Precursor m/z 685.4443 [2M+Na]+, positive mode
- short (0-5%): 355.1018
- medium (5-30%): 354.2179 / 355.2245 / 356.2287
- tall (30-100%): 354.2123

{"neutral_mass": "331.2260", "formula": "C19H29N3O2", "instrument": "Bruker timsTOF Pro 2", "collision_energy": "40 eV", "ccs": "265.4"}
